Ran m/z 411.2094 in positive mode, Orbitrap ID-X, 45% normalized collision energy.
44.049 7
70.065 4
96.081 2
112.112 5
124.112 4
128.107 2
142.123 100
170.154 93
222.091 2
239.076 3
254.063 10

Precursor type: [M+H]+
Give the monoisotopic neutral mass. 410.2028
Which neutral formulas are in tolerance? C24H30N2O2S (-1.6 ppm), C18H32ClF5O2 (+2.5 ppm), C16H29ClF2N6O2 (+3.1 ppm); 47 CHNOPSFCl formulas within 5 ppm
Top-ranked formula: C24H30N2O2S
Contained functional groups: ketone, alcohol, tertiary amine, aniline nitrogen, benzene ring, piperidine
Compound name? Piperacetazine
2D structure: CC(=O)c1ccc2c(c1)N(CCCN1CCC(CCO)CC1)c1ccccc1S2
